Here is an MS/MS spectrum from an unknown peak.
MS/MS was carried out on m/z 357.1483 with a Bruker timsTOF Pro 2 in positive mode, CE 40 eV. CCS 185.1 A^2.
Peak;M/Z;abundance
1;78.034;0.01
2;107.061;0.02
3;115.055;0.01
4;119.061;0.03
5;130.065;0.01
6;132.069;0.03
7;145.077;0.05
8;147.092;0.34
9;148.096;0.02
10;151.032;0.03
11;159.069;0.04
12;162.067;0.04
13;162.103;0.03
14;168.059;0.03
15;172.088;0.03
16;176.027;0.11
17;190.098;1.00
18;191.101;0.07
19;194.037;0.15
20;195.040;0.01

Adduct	[M+H]+
Neutral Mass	356.1404
Precursor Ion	C19H22ClN4O+
Formula	C19H21ClN4O
Groups	urea, benzene ring, pyridine, pyrrolidine, aryl chloride
Smiles	O=C(NC1CCN(c2ccccn2)C1)N1CCc2ccc(Cl)cc2C1
